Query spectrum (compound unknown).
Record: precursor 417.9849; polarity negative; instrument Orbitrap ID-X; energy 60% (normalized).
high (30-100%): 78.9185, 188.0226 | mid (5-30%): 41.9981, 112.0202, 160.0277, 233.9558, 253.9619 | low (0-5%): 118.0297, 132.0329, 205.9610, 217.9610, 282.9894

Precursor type [M-H]-; M(neutral) = 417.9849 + 1.0073 = 418.9922 Da.
Allowing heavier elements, C17H11BrFN3O4 fits at +1.1 ppm (RDBE 13).
My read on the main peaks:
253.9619 C10H6BrFNO-, loss of C7H4N2O3
188.0226 C9H4N2O3-, loss of C8H6BrFNO
160.0277 C8H4N2O2-, loss of C9H6BrFNO2
78.9185 Br-, loss of C17H10FN3O4; bromide
41.9981 CNO-, loss of C16H10BrFN2O3; cyanate
Pretty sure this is Ranirestat, C17H11BrFN3O4, SMILES C(c1ccc(Br)cc1F)N1C(=O)c2cccn2C2(CC(=O)NC2=O)C1=O.
Stereo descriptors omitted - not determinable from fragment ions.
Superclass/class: Benzenoids > Benzene and substituted derivatives > Halobenzenes
